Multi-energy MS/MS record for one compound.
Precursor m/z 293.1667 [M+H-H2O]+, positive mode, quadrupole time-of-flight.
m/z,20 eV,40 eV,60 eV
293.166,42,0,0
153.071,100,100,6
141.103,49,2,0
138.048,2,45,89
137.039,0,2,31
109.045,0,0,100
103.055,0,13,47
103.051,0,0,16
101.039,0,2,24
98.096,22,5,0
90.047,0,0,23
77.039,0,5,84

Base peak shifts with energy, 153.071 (C9H10FO+) first, then 109.045 (C7H6F+) at the top of the ramp.
{"formula": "C16H23FN2O3", "name": "1-[1-(4-fluoro-3-methoxyphenyl)ethyl]-3-[(3-hydroxycyclopentyl)methyl]urea", "smiles": "COc1cc(C(C)NC(=O)NCC2CCC(O)C2)ccc1F"}
